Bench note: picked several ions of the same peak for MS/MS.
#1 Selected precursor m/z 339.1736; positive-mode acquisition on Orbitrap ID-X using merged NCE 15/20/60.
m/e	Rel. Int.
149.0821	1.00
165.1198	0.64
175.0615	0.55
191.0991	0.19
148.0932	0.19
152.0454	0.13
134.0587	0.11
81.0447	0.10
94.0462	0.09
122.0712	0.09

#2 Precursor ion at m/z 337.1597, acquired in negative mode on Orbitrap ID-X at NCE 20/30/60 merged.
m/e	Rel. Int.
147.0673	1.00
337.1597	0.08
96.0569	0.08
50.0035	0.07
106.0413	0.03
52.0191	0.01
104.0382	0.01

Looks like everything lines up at 338.1663 from 339.1736 as [M+H]+; 338.1670 from 337.1597 as [M-H]- neutral.
1. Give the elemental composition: C15H20F2N6O
2. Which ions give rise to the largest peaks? from the [M-H]- precursor, 147.0673 C7H7N4-; 50.0035 C3N-
3. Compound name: 1-[1-(2,2-difluoroethyl)piperidin-4-yl]-3-{2-methylpyrazolo[1,5-a]pyrimidin-7-yl}urea
4. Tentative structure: Cc1cc2nccc(NC(=O)NC3CCN(CC(F)F)CC3)n2n1
